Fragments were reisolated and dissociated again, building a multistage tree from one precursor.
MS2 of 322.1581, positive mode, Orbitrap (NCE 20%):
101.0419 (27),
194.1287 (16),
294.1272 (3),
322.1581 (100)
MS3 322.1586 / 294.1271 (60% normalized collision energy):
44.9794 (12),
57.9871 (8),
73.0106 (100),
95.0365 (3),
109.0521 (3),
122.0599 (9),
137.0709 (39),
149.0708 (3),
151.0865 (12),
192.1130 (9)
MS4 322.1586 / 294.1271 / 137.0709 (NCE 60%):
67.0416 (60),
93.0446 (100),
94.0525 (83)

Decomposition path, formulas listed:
C16H24N3O2S+, minus C2H4 gives C14H20N3O2S+, minus C7H11NOS gives C7H9N2O+
{"adduct": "[M+H]+", "formula": "C16H23N3O2S", "smiles": "COc1cncc(N2CCN(C(=O)C3(SC)CCC3)CC2)c1"}
